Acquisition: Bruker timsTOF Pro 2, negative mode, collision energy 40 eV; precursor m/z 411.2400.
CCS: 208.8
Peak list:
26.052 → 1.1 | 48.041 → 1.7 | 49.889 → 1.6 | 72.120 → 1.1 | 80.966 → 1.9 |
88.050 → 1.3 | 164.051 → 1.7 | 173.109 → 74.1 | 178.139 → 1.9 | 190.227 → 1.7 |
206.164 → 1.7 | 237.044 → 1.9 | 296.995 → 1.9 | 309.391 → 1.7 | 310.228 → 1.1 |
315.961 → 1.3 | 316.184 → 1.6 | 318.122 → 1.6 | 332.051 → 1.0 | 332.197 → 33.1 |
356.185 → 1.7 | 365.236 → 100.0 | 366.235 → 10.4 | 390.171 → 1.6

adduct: [M+HCOO]-
neutral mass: 366.2420
precursor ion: C23H31N4O3-
formula: C22H30N4O
rdbe: 10
groups: aniline nitrogen, urea, benzene ring, pyridine, piperidine
smiles: c1ccc(C)c(C)c1C(C)NC(=O)NCC1CCN(c2ccncc2)CC1
